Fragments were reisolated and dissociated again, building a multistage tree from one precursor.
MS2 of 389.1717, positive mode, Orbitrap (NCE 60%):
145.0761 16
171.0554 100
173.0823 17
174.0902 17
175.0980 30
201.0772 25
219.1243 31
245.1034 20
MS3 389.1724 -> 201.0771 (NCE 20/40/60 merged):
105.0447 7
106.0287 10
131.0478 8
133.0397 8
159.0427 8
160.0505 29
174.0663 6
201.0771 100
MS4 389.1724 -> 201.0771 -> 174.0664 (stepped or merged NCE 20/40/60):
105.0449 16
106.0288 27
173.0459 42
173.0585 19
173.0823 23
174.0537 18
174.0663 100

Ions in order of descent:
C21H21N6O2+ -(C11H12N2O)-> C10H9N4O+ -(CHN)-> C9H8N3O+
1. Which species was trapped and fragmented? [M+H]+
2. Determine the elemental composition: C21H20N6O2
3. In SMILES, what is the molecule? O=C(Nc1ccc2nc(N3CCOCC3)[nH]c2c1)c1cn[nH]c1-c1ccccc1
